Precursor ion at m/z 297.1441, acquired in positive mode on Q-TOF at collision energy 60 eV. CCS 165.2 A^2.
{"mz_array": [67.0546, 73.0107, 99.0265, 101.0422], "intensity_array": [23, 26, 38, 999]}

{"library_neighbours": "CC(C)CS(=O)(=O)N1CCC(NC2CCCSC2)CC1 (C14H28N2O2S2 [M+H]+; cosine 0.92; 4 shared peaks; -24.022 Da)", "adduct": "[M+H]+", "candidate_formulas": "C15H21FN2OS (+3.2 ppm), C7H18ClFN10 (-6.8 ppm), C12H25O6P (-6.9 ppm), C18H20N2S (+7.1 ppm); 29 CHNOPSFCl formulas within 10 ppm", "formula": "C15H21FN2OS", "fragments": "101.0422 C5H9S+; 99.0265 C5H7S+", "smiles": "c1(F)ccc(CC(CNC2CCCSC2)C(N)=O)cc1", "name": "2-[(4-fluorophenyl)methyl]-3-[(thian-3-yl)amino]propanamide"}
